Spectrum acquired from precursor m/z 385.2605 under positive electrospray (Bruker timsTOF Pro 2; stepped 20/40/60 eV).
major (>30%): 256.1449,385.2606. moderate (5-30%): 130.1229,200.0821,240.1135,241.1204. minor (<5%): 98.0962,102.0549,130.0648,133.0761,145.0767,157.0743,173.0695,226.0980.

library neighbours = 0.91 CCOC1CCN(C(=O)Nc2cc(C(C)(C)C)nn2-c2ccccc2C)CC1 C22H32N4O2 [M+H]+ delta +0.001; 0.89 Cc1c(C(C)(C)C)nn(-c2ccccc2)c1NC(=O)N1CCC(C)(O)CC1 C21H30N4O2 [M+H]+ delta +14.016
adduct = [M+H]+
neutral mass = 384.2525
formula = C22H32N4O2
smiles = COCC1CCCN(C(=O)Nc2cc(C(C)(C)C)nn2-c2ccccc2C)C1
name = N-[3-tert-butyl-1-(2-methylphenyl)-1H-pyrazol-5-yl]-3-(methoxymethyl)piperidine-1-carboxamide
